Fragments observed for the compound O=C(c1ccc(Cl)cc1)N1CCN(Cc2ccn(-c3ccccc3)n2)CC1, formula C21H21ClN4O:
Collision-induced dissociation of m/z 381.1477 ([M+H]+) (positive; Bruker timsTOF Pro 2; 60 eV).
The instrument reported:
m/z: 157.0767; Int: 999
m/z: 130.0657; Int: 503
m/z: 117.0577; Int: 382
m/z: 116.0500; Int: 224
m/z: 77.0387; Int: 186
m/z: 103.0547; Int: 113
m/z: 156.0689; Int: 82
m/z: 104.0510; Int: 62
m/z: 128.0498; Int: 57
m/z: 89.0386; Int: 34
m/z: 111.0006; Int: 32
m/z: 155.0603; Int: 29
m/z: 138.9946; Int: 28
m/z: 90.0462; Int: 23
